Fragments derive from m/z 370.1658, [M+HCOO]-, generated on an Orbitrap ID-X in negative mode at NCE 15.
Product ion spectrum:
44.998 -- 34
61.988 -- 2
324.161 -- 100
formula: C20H23NO3
neutral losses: CH2O2 (formic acid from the adduct) to 324.161
groups: amide, phenol, alcohol, benzene ring, pyrrolidine
smiles: O=C(Cc1ccc(O)cc1)N1CCCC1CC(O)c1ccccc1
